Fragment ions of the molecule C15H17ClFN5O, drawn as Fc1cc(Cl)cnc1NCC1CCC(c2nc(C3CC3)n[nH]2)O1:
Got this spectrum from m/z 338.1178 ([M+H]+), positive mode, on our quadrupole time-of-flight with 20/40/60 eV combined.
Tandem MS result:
# m/z,intensity
338.1197,100
174.1034,21
185.0286,16
159.0128,15
229.0550,13
148.0879,10
192.1141,10
320.1083,9
Ion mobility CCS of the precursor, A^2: 173.5
